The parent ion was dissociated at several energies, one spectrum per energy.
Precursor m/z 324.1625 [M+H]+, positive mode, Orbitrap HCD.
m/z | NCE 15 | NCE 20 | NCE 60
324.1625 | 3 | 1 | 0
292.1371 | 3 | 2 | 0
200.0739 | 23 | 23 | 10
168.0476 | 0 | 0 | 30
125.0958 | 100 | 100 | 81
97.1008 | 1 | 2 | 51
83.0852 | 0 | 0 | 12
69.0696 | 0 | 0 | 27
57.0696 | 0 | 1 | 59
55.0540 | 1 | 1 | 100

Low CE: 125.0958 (C8H13O+) most intense. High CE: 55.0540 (C4H7+) most intense.
Determine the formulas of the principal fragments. 200.0739 C9H14NO2S+, 168.0476 C8H10NOS+, 125.0958 C8H13O+, 97.1008 C7H13+, 83.0852 C6H11+, 69.0696 C5H9+, 57.0696 C4H9+, 55.0540 C4H7+. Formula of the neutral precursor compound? C17H25NO3S. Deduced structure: CCc1c(C)sc(NC(=O)C2C(C)(C)C2(C)C)c1C(=O)OC.
